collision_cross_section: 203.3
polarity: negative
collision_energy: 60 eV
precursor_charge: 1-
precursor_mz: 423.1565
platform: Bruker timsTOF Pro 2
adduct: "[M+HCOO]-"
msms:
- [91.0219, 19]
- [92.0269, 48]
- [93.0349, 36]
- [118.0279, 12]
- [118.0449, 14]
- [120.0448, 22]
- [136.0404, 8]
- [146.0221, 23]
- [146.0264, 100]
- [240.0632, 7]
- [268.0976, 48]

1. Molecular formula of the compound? C22H22N2O4
2. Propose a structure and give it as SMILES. Cc1noc(C)c1COc1cccc(C(=O)NC2CCOc3ccccc32)c1
